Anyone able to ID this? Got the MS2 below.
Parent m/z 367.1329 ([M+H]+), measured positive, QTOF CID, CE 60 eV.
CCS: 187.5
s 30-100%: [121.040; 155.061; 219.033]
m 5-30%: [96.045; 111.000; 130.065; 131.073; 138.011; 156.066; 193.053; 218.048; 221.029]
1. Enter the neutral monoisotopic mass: 366.1247
2. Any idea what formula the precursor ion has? C20H20ClN4O+
3. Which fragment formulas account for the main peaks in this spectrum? 219.033 C11H8ClN2O+; 155.061 C10H7N2+; 121.040 C6H5N2O+
4. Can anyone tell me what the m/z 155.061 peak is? C10H7N2+
5. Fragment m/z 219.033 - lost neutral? C9H12N2
6. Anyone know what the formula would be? C20H19ClN4O
7. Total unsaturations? 13
8. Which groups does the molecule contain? amide, benzene ring, pyridine, pyrazole, aryl chloride
9. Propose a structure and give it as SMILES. Cc1cn(-c2ccccc2Cl)nc1C(=O)N(CC1CC1)c1cccnc1
